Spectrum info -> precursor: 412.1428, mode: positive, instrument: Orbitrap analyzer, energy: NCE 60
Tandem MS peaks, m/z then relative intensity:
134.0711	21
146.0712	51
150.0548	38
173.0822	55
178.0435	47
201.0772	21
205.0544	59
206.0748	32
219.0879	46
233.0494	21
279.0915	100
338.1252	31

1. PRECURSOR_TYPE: [M+H]+
2. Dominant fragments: 338.1252 C17H16N5O3+; 205.0544 C9H9N4S+; 173.0822 C9H9N4+; 150.0548 C8H8NO2+; 134.0711 C7H8N3+
3. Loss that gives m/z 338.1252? C3H6S
4. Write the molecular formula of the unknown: C20H21N5O3S
5. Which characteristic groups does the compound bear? amide; aniline nitrogen; thioether; benzene ring; pyrazole
6. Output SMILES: O1CCOc2ccc(NC(=O)c3cc4c(N5CCSCC5)nc(C)cn4n3)cc21
